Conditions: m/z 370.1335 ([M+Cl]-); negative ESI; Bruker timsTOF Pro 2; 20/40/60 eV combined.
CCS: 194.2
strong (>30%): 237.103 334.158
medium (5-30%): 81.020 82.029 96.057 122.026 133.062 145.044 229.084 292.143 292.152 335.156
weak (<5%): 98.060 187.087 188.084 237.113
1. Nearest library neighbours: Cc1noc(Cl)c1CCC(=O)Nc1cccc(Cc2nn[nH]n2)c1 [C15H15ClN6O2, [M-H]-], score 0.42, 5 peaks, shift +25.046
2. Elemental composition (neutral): C20H21N3O2
3. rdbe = 12
4. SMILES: N(C(=O)Cc1cc(C)on1)c1ccccc1NCc1ccccc1C
